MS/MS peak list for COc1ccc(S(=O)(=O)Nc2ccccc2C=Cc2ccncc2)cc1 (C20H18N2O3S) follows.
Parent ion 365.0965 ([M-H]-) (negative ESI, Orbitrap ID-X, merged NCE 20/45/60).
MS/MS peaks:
| m/z | rel. int. | ion |
|---|---|---|
| 79.957 | 27 | O3S- |
| 92.026 | 52 | C6H4O- |
| 108.021 | 266 |  |
| 155.988 | 151 | C6H4O3S- |
| 171.012 | 88 | C7H7O3S- |
| 193.077 | 29 | C13H9N2- |
| 194.061 | 88 |  |
| 208.076 | 48 |  |
| 285.102 | 45 |  |
| 286.110 | 279 |  |
| 365.095 | 999 | C20H17N2O3S- |
